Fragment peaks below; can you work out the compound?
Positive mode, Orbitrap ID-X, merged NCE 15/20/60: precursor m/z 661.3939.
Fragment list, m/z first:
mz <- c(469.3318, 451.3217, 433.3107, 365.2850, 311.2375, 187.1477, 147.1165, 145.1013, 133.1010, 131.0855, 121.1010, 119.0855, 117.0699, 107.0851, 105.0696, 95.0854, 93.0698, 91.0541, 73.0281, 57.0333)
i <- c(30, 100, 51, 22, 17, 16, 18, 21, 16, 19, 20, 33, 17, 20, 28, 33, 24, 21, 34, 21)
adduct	[M+H]+
neutral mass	660.3873
precursor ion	C37H57O10+
fragments	469.3318 C30H45O4+; 451.3217 C30H43O3+; 433.3107 C30H41O2+; 119.0855 C9H11+; 105.0696 C8H9+; 95.0854 C7H11+; 93.0698 C7H9+; 73.0281 C3H5O2+
formula	C37H56O10
rdbe	10
class	Steroids and steroid derivatives / Cycloartanols and derivatives
np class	Terpenoids; Triterpenoids
groups	ester, alcohol, glycoside, epoxide, steroid-type tetracycle
smiles	C1C2OC3(CC(C)C2C2(C)C(OC(C)=O)CC45CC46CCC(OC4OCC(O)C(O)C4O)C(C)(C)C6CCC5C12C)OCC1(C)OC13
reported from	Actaea racemosa, Actaea cimicifuga, Actaea elata, Actaea yunnanensis, among others
